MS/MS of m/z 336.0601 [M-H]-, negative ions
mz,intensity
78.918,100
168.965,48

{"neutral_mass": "337.0677", "formula": "C16H20BrNO2", "precursor_ion": "C16H19BrNO2-", "groups": "amide, benzene ring, aryl bromide", "smiles": "O=C(Cc1ccc(Br)cc1)NC1CCC12CCOCC2", "instrument": "Orbitrap ID-X", "collision_energy": "NCE 30%"}
